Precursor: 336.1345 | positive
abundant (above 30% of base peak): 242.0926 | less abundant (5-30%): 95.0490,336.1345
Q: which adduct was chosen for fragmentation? [M+H]+. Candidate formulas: C19H17N3O3 (+0.7 ppm), C12H17N9OS (-1.4 ppm), C13H23Cl2N5O (-2.2 ppm), C8H20ClF2N7O3 (-3.6 ppm), C13H18N7O2P (+3.8 ppm); 29 CHNOPSFCl formulas within 5 ppm. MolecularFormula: C19H17N3O3. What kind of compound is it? Diazanaphthalenes / Benzodiazines. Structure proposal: Cc1ccc(CNc2ncnc3ccc(-c4ccc(CO)o4)cc23)o1. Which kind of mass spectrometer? Orbitrap ID-X. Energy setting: 20% (normalized).
